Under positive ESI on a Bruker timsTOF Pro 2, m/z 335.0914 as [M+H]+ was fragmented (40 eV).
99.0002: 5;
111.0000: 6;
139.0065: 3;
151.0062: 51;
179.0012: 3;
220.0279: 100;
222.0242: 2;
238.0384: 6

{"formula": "C15H15ClN4O3", "fragments": "220.0279 C10H7ClN3O+; 111.0000 C6H4Cl+", "smiles": "Cc1nc(C(=O)N(CC(=O)O)C2CC2)nn1-c1ccc(Cl)cc1"}
